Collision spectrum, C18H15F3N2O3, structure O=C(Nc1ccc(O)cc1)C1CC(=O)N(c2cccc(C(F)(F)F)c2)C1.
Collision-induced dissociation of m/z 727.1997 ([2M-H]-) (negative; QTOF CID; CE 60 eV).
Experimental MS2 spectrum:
134.025 <138>[C7H4NO2-] 160.038 <103>[C7H5F3N-] 162.060 <26> 190.050 <999>[C10H8NO3-] 363.096 <393>[C18H14F3N2O3-]
Collision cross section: 261.0
